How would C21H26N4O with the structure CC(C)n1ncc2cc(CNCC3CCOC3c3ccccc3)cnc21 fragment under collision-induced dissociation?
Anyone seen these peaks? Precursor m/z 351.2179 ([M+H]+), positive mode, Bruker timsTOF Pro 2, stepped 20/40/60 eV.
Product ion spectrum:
78.034	3	C5H4N+
105.045	7
132.056	94	C7H6N3+
134.071	5	C7H8N3+
174.103	100	C10H12N3+
176.116	3
Ion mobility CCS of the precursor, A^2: 189.8
